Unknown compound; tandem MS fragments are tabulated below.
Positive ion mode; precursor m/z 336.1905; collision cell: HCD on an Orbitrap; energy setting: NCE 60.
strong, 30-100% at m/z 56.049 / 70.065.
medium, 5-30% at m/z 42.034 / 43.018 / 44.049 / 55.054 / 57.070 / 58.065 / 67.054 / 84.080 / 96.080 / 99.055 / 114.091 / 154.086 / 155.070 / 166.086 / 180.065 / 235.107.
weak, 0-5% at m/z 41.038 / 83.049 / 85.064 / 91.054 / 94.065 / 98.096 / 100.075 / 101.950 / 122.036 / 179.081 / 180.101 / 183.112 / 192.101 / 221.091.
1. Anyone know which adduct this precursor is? [M+H]+
2. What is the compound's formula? C17H25N3O4
3. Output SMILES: COc1cc(NC(=O)NC2CN(C3CCOCC3)C2)cc(OC)c1
